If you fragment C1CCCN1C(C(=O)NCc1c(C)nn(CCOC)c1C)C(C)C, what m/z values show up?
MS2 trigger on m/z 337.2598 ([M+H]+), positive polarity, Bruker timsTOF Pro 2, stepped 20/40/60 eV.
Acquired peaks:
**dominant** 167.1187 [C9H15N2O+]
**intermediate** 109.0764 [C6H9N2+] 126.1284 [C8H16N+] 337.2601 [C18H33N4O2+] 135.0924 [C8H11N2+]
**minor** 123.0919 [C7H11N2+]
Collision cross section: 186.1
